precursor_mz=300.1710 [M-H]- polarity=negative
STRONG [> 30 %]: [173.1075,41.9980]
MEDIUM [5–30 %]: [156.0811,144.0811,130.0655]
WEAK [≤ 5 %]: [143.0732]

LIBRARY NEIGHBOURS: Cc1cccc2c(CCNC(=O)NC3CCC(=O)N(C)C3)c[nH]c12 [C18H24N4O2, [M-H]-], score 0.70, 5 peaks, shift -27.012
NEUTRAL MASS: 301.1790
FORMULA: C17H23N3O2
FRAGMENTS: 173.1075 C11H13N2-, 156.0811 C11H10N-, 144.0811 C10H10N-, 143.0732 C10H9N-, 130.0655 C9H8N-, 41.9980 CNO-
GROUPS: urea; benzene ring; indole
SMILES: C1CC(NC(=O)NCCc2c[nH]c3cccc(C)c23)CCO1
INSTRUMENT: Orbitrap ID-X
COLLISION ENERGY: 60% (normalized)
